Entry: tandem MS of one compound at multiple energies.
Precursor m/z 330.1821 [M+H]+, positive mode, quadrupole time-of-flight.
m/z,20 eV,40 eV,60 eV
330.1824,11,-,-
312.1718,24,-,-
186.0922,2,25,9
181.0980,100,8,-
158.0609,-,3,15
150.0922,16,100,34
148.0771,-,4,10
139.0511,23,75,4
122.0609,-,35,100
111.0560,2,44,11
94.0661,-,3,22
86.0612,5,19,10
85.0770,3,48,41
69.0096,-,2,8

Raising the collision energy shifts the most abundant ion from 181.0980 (C9H13N2O2+) to 122.0609 (C7H8NO+).
{"fragments": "312.1718 C18H22N3O2+; 186.0922 C12H12NO+; 181.0980 C9H13N2O2+; 158.0609 C10H8NO+; 150.0922 C9H12NO+; 139.0511 C6H7N2O2+; 122.0609 C7H8NO+; 111.0560 C5H7N2O+", "formula": "C18H23N3O3", "name": "1-(8-hydroxy-1,2,3,4-tetrahydroquinolin-1-yl)-4-(3-propyl-1,2,4-oxadiazol-5-yl)butan-1-one", "smiles": "CCCc1noc(CCCC(=O)N2CCCc3cccc(O)c32)n1"}
